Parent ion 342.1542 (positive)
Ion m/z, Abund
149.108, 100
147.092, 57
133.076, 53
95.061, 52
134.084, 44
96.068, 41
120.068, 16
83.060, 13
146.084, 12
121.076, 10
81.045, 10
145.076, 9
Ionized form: [M+H]+. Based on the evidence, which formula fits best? C15H18F3N5O. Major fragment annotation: 149.108 C9H13N2+, 147.092 C9H11N2+, 133.076 C8H9N2+, 95.061 C5H7N2+, 83.060 C4H7N2+. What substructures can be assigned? imidazole; pyrimidine; trifluoromethyl. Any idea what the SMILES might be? Cn1ccnc1C(Nc1nccc(C(F)(F)F)n1)C1CCOCC1. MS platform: Bruker timsTOF Pro 2. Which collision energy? 60 eV. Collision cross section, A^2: 170.6.
